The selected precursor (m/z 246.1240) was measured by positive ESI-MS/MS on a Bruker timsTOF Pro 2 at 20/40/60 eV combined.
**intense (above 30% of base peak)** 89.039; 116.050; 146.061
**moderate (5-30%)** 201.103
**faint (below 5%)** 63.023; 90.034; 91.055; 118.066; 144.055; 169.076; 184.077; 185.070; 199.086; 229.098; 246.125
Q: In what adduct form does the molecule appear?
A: [M+H]+
Q: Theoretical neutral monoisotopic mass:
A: 245.1164
Q: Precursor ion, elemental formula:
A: C13H16N3O2+
Q: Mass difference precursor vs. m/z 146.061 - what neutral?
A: C4H8N2O
Q: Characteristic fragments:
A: 91.055 = benzyl/tropylium
Q: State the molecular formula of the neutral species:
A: C13H15N3O2
Q: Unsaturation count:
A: 8
Q: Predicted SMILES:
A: COc1cc(C#N)ccc1CNC1(C(N)=O)CC1
